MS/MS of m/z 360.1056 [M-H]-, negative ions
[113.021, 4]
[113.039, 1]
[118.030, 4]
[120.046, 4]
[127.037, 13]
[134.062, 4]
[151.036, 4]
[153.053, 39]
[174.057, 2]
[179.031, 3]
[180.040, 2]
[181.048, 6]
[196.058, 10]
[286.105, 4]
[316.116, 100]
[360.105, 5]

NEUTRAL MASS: 361.1126
FORMULA: C19H17F2NO4
FRAGMENTS: 316.116 C18H16F2NO2-; 153.053 C9H7F2-; 127.037 C7H5F2-
SMILES: COc1ccc(CNC(=O)C2CC2c2ccc(F)c(F)c2)cc1C(=O)O
INSTRUMENT: Bruker timsTOF Pro 2
COLLISION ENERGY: 20/40/60 eV combined
CCS: 182.4
